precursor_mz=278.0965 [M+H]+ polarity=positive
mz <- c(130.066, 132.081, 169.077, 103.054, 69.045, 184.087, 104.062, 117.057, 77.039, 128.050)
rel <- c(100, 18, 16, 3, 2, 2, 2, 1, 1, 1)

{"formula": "C13H15N3O2S", "fragments": "169.077 C11H9N2+, 132.081 C9H10N+, 130.066 C9H8N+", "smiles": "CS(=O)(=O)N1CC(n2ccnc2)Cc2ccccc21", "name": "3-(1H-imidazol-1-yl)-1-methanesulfonyl-1,2,3,4-tetrahydroquinoline", "instrument": "Bruker timsTOF Pro 2", "collision_energy": "40 eV", "ccs": "155.0"}
